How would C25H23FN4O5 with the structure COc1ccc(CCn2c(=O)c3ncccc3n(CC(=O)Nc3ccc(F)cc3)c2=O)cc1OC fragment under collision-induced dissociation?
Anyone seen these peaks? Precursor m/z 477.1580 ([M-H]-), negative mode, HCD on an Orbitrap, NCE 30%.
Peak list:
s (>30%):
326.1136 [C17H16N3O4-],340.1292 [C18H18N3O4-],366.1086 [C19H16N3O5-]
m (5-30%):
133.0401
w (<5%):
110.0405 [C6H5FN-],270.0675,367.1163,477.1574 [C25H22FN4O5-]
